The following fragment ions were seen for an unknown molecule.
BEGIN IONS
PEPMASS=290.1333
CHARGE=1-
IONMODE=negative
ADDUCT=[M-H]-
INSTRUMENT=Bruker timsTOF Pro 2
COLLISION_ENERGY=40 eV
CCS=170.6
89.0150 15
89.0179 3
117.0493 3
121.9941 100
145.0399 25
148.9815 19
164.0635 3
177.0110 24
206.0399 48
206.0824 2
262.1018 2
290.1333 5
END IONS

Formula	C15H21N3OS
Smiles	CC(C)CN(CCC(=O)Nc1sccc1C#N)C1CC1
